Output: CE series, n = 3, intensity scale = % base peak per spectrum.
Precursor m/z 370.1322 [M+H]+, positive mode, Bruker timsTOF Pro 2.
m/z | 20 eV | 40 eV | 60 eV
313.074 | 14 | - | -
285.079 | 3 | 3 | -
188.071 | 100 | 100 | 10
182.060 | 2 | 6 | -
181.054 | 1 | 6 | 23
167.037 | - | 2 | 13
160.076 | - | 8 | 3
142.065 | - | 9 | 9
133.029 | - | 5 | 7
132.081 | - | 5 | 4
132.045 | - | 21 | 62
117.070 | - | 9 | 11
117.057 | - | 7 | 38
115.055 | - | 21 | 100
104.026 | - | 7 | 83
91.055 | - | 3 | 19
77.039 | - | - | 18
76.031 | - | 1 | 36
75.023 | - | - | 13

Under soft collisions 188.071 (C11H10NO2+) leads; under hard collisions 115.055 (C9H7+) leads.
FRAGMENTS	313.074 C17H14ClN2O2+, 188.071 C11H10NO2+, 181.054 C9H10ClN2+, 167.037 C8H8ClN2+, 132.045 C8H6NO+, 117.070 C9H9+, 117.057 C8H7N+, 115.055 C9H7+
FORMULA	C20H20ClN3O2
SMILES	CN1CCN(C(=O)c2cccc(C(=O)NC3CC3)c2)c2cc(Cl)ccc21
NAME	3-(7-chloro-4-methyl-1,2,3,4-tetrahydroquinoxaline-1-carbonyl)-N-cyclopropylbenzamide
